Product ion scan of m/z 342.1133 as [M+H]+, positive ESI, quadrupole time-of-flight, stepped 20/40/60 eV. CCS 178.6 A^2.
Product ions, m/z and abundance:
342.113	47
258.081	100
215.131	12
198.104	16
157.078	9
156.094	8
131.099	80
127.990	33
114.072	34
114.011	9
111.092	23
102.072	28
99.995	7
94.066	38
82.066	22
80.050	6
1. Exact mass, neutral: 341.1055
2. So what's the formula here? C14H17ClFN5O2
3. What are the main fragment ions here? 258.081 C11H14ClFN3O+; 131.099 C6H12FN2+; 127.990 C5H3ClNO+; 114.072 C6H9FN+; 102.072 C5H9FN+
4. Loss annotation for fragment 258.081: C3H4N2O
5. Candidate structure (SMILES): Cc1nc(CN2CC(F)CC2CNC(=O)c2cc(Cl)c[nH]2)no1
